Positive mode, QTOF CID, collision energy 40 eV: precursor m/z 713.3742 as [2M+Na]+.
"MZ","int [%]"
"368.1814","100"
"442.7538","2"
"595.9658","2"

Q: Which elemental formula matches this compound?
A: C16H23N7O2
